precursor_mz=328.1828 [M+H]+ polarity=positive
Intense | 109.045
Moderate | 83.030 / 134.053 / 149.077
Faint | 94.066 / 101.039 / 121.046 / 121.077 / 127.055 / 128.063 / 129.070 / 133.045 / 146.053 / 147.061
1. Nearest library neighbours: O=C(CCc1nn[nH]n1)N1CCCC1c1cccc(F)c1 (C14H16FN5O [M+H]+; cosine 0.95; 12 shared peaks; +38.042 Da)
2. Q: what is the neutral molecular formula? C19H22FN3O
3. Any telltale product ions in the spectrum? 109.045 = fluorobenzyl
4. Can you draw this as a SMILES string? CN(C(=O)C1CCCc2[nH]ncc21)C(c1ccc(F)cc1)C1CC1
5. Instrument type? Bruker timsTOF Pro 2
6. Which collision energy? 60 eV
7. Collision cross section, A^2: 178.3
